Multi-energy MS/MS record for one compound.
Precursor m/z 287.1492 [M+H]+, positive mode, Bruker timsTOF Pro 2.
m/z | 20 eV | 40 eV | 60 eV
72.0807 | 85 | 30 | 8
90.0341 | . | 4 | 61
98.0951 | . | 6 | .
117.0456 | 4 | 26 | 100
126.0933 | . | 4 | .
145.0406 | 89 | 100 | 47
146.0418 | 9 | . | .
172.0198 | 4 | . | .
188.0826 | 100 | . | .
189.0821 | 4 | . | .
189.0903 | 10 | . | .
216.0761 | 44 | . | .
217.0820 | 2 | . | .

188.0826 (C10H10N3O+) rules the low-energy spectrum, and 117.0456 (C7H5N2+) rules the high-energy one.
fragments: 188.0826 C10H10N3O+; 145.0406 C8H5N2O+; 117.0456 C7H5N2+; 90.0341 C6H4N+; 72.0807 C4H10N+
formula: C15H18N4O2
smiles: CC(NC(=O)c1ccc2cn[nH]c2c1)C(=O)N1CCCC1
name: N-[1-oxo-1-(pyrrolidin-1-yl)propan-2-yl]-1H-indazole-6-carboxamide
